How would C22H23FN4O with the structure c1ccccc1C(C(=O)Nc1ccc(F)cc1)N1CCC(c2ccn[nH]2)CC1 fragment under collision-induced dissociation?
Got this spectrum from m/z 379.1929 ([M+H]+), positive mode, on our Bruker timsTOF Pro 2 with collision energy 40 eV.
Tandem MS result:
- 91.0550	75
- 95.0609	21 = C5H7N2+
- 121.0767	155
- 122.0403	52 = C7H5FN+
- 135.0923	27
- 150.0353	291 = C8H5FNO+
- 150.1032	48
- 152.1188	175 = C8H14N3+
- 200.0873	373 = C13H11FN+
- 211.1234	24 = C14H15N2+
- 228.0825	28 = C14H11FNO+
- 240.1498	1000 = C15H18N3+
